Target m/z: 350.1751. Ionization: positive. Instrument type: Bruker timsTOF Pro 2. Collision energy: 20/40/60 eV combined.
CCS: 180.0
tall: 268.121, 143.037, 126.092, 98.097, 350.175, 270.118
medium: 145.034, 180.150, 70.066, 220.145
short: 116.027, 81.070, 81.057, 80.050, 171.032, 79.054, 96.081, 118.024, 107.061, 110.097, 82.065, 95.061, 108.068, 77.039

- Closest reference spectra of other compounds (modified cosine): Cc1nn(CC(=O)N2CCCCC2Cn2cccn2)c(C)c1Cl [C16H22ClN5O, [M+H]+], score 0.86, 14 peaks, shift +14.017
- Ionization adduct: [M+H]+
- Exact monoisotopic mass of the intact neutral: 349.1669
- What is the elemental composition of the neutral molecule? C17H24ClN5O
- Fragment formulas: 268.121 C13H19ClN3O+; 220.145 C12H18N3O+; 180.150 C10H18N3+; 143.037 C6H8ClN2+; 126.092 C7H12NO+; 98.097 C6H12N+; 81.070 C6H9+; 70.066 C4H8N+
- Can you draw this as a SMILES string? Cc1cnn(CC2CCCCN2C(=O)Cn2nc(C)c(Cl)c2C)c1
